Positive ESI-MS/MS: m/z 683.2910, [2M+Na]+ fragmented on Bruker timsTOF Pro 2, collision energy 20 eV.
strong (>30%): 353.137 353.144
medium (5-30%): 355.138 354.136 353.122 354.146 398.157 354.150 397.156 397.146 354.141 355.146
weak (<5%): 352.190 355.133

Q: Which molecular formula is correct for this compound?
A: C17H22N4OS
